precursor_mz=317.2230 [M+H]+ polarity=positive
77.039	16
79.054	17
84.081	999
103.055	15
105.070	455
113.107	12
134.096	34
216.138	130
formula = C19H28N2O2
fragments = 216.138 C14H18NO+, 134.096 C9H12N+, 105.070 C8H9+, 84.081 C5H10N+
groups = amide; secondary amine; benzene ring; piperidine
name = 1-{3-[(oxan-4-yl)amino]piperidin-1-yl}-2-phenylpropan-1-one
smiles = CC(C(=O)N1CCCC(NC2CCOCC2)C1)c1ccccc1
instrument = Bruker timsTOF Pro 2
collision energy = 40 eV
ccs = 178.5
